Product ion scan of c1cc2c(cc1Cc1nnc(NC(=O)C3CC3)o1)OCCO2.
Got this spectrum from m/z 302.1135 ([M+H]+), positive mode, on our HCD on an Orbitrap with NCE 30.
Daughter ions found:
Strong [30-100%]: m/z 234.0874 [C11H12N3O3+]
Medium [5-30%]: m/z 69.0333 [C4H5O+]; 98.0346 [C3H4N3O+]; 149.0596 [C9H9O2+]
